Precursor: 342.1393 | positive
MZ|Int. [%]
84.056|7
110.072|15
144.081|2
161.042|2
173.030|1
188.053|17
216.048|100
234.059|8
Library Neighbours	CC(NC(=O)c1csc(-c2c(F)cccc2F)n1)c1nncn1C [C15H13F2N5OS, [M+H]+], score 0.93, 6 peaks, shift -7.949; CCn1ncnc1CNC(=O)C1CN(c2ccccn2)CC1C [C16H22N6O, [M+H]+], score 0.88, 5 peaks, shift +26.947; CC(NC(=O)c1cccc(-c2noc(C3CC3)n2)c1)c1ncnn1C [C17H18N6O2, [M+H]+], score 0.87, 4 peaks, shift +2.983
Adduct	[M+H]+
Formula	C17H19N5OS
Fragments	216.048 C12H10NOS+; 188.053 C11H10NS+; 110.072 C5H8N3+; 84.056 C3H6N3+
Smiles	Cc1ccc(-c2nc(C(=O)NC(C)c3nncn3C)cs2)c(C)c1
Instrument	Bruker timsTOF Pro 2
Collision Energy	40 eV
Ccs	190.3
